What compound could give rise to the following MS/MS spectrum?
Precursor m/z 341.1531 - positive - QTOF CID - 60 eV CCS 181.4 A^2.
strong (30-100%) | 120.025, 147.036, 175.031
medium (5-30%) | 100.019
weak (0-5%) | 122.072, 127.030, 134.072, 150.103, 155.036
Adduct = [M+H]+
Fragments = 175.031 C9H4FN2O+; 147.036 C8H4FN2+
Formula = C17H17FN6O
Rdbe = 12
Smiles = c1c(C(=O)N2CCCCC2c2n[nH]c(C)n2)c(F)cc2nccnc12
Name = 6-fluoro-7-[2-(5-methyl-1H-1,2,4-triazol-3-yl)piperidine-1-carbonyl]quinoxaline
